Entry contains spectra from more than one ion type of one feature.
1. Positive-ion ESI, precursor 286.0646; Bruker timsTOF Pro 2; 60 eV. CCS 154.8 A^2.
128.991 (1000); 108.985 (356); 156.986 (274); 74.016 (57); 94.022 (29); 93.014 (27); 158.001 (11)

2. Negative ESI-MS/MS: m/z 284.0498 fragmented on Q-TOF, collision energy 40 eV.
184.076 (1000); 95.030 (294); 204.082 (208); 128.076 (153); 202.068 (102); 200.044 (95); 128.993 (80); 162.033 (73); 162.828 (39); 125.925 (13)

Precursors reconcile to 285.0573 from 286.0646 as [M+H]+, 285.0571 from 284.0498 as [M-H]-.
1. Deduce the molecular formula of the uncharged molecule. C13H13ClFNO3
2. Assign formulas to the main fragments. from the [M-H]- precursor, 204.082 C12H11FNO-; 202.068 C12H9FNO-; 184.076 C12H10NO-; 128.993 C6H3ClF-; 95.030 C6H4F-
3. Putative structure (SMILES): O=C(O)C1CCCCN1C(=O)c1cccc(F)c1Cl
